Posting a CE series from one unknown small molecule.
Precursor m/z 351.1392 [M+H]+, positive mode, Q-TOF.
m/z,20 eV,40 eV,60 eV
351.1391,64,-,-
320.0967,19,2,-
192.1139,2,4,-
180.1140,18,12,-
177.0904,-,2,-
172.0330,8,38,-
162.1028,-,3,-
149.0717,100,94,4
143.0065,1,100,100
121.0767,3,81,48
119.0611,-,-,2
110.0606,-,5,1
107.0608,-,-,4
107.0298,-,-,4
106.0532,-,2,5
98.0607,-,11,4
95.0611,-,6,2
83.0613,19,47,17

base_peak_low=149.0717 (C8H9N2O+); base_peak_high=143.0065 (C7H5ClF+)
Formula: C17H20ClFN4O
Smiles: CN1C(=O)CC(CNCc2cc(F)cc(Cl)c2)C1c1nccn1C
